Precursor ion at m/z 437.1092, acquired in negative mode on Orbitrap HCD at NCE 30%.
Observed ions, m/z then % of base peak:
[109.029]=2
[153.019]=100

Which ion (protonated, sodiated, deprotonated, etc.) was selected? [M-H]-. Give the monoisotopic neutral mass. 438.1162. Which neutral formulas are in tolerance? C20H22O11 (+0.6 ppm), C17H14F4N8O2 (-2.5 ppm), C14H23F4N2O7P (-3.3 ppm), C17H28ClN2O5PS (+4.5 ppm); 143 CHNOPSFCl formulas within 5 ppm. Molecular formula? C20H22O11. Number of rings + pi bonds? 10. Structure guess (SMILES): O=C(OCc1ccc(OC2OC(CO)C(O)C(O)C2O)c(O)c1)c1ccc(O)c(O)c1. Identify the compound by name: Oreganol.
